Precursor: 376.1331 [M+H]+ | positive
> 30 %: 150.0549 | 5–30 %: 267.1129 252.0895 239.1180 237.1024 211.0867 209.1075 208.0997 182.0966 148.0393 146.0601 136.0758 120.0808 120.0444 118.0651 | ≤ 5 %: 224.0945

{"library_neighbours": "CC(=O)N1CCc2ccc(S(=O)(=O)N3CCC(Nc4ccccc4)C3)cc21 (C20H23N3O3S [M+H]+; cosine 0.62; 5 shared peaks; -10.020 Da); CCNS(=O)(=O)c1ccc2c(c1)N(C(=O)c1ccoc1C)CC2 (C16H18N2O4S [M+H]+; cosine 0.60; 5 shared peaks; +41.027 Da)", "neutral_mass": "375.1253", "formula": "C18H21N3O4S", "smiles": "CCNS(=O)(=O)c1ccc2c(c1)N(C(=O)Cc1ccc(OC)cn1)CC2", "instrument": "Orbitrap ID-X", "collision_energy": "NCE 45"}
